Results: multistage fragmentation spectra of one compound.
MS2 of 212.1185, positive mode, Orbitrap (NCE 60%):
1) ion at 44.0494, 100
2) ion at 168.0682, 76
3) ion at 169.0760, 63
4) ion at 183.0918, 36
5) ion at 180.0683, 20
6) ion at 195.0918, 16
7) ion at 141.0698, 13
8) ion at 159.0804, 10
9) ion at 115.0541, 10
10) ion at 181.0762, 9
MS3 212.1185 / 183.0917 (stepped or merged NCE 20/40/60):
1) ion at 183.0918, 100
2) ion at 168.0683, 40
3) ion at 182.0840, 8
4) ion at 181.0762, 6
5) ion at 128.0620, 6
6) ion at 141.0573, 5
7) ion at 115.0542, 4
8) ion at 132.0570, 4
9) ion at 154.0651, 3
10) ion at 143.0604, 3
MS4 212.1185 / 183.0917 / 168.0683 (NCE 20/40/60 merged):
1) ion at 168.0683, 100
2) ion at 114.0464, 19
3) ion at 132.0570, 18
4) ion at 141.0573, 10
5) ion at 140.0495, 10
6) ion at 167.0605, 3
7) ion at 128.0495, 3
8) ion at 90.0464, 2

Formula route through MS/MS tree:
C13H14N3+, minus CH3N gives C12H11N2+, minus CH3 gives C11H8N2+
Adduct	[M+H]+
Formula	C13H13N3
Smiles	c1cnc2cc3c(cc2n1)C1CNCC3C1
Name	Varenicline
